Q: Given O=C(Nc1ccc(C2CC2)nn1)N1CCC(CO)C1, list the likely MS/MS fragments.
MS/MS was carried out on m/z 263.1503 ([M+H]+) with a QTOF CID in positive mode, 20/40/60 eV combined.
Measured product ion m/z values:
(67.0549 m/z, 2) (C5H7+) | (84.0813 m/z, 4) (C5H10N+) | (92.0500 m/z, 4) (C6H6N+) | (102.0919 m/z, 40) (C5H12NO+) | (119.0609 m/z, 4) (C7H7N2+) | (128.0711 m/z, 14) (C6H10NO2+) | (135.0557 m/z, 2) | (136.0512 m/z, 2) (C6H6N3O+) | (136.0873 m/z, 4) (C7H10N3+) | (137.0715 m/z, 3) | (162.0666 m/z, 100) (C8H8N3O+) | (263.1508 m/z, 47) (C13H19N4O2+).
